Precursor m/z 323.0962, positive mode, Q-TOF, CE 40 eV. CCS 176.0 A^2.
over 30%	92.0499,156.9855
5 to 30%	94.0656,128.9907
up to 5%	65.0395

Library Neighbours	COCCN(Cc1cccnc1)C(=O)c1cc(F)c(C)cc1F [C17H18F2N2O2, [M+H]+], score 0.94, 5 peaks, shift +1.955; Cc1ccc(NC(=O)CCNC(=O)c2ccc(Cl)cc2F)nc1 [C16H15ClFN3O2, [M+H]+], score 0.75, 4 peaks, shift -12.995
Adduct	[M+H]+
Formula	C16H16ClFN2O2
Smiles	COCCN(Cc1cccnc1)C(=O)c1ccc(Cl)cc1F
